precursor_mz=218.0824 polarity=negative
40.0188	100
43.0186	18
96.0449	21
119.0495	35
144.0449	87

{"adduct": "[M-H]-", "candidate_formulas": "C12H13NO3 (+0.6 ppm), C10H15F2NS (+1.6 ppm), C7H14ClN5O (+4.5 ppm), C9H14FNO4 (-4.6 ppm)", "formula": "C12H13NO3", "fragments": "144.0449 C9H6NO-; 96.0449 C5H6NO-; 43.0186 C2H3O-; 40.0188 C2H2N-", "rdbe": "7", "smiles": "O=C(O)C1CCCN1C(=O)c1ccccc1", "instrument": "Orbitrap ID-X", "collision_energy": "NCE 60%"}
